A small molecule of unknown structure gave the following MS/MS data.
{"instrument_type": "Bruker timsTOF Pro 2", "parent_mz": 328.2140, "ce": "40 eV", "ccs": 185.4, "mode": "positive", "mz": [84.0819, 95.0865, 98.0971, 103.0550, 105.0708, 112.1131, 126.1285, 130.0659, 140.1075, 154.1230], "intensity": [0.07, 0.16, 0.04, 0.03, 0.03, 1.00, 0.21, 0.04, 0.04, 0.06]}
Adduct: [M+H]+
Fragments: 154.1230 C9H16NO+, 140.1075 C8H14NO+, 126.1285 C8H16N+, 112.1131 C7H14N+, 103.0550 C8H7+, 98.0971 C6H12N+, 95.0865 C7H11+, 84.0819 C5H10N+
Diagnostic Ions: 84.0819 = tetrahydropyridinium (piperidine type)
Formula: C18H25N5O
Smiles: Cc1ccccc1Cc1nnn(CC(=O)N2CCCCC2CC)n1
